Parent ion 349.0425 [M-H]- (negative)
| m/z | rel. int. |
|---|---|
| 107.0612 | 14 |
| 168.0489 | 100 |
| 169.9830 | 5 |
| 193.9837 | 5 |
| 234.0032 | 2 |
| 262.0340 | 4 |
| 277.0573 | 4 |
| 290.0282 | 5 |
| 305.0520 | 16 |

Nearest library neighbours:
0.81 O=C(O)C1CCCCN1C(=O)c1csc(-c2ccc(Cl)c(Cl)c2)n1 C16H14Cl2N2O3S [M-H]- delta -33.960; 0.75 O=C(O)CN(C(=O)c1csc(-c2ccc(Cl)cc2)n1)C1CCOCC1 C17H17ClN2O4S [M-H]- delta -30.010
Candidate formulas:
C10H14ClF3N2O6 (+1.5 ppm), C16H15ClN2O3S (+1.7 ppm), C15H17Cl2FO4 (+2.8 ppm), C12H19ClF3O2PS (+3.9 ppm), C14H12ClFN6S (-5.4 ppm); 137 CHNOPSFCl formulas within 10 ppm
Give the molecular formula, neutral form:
C16H15ClN2O3S
Q: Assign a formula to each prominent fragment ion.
305.0520 C15H14ClN2OS-; 290.0282 C14H11ClN2OS-; 277.0573 C14H14ClN2S-; 193.9837 C9H5ClNS-
Structural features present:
carboxylic acid; amide; benzene ring; pyrrolidine; thiazole; aryl chloride
What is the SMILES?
C(=O)(c1csc(-c2ccc(Cl)cc2)n1)N1CCCC1(C)C(=O)O
Which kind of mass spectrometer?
Bruker timsTOF Pro 2
Collision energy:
40 eV
CCS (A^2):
184.3
